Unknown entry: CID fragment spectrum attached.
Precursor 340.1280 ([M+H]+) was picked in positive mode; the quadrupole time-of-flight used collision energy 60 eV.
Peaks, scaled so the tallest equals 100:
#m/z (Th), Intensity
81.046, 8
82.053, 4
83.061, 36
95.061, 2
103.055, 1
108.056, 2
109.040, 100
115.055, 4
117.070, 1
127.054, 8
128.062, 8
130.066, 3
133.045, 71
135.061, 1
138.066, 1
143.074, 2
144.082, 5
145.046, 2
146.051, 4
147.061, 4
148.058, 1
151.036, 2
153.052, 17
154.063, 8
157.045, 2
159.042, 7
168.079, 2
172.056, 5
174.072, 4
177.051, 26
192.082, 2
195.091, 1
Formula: C16H16F3N3O2
Smiles: Cn1nccc1C(=O)N1CC(O)CC1c1ccccc1C(F)(F)F
Name: 1-(1-methyl-1H-pyrazole-5-carbonyl)-5-[2-(trifluoromethyl)phenyl]pyrrolidin-3-ol
